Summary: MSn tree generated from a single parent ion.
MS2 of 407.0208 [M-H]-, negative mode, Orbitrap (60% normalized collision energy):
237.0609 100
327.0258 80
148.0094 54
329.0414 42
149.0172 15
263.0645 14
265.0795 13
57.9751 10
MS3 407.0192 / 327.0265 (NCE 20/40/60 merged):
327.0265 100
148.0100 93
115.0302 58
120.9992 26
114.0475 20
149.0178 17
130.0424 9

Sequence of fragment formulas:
C17H15N2O4S3-, minus CH4O2S gives C16H11N2O2S2-
Predicted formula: C17H16N2O4S3. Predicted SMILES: CS(=O)(=O)c1nc2ccc(NS(=O)(=O)c3ccc4c(c3)CCC4)cc2s1.
